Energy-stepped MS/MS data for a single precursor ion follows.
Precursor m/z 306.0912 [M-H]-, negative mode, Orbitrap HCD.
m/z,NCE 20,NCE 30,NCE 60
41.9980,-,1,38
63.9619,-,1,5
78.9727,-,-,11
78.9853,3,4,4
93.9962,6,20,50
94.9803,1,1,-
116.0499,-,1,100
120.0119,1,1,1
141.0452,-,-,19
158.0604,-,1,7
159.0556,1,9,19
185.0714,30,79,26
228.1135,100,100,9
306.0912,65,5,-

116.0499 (C8H6N-) becomes the base peak at high energy, while 228.1135 (C13H14N3O-) holds that role at low energy.
State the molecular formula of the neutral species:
C14H17N3O3S
What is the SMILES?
CS(=O)(=O)N1CCN(C(=O)c2cccc3cc[nH]c23)CC1
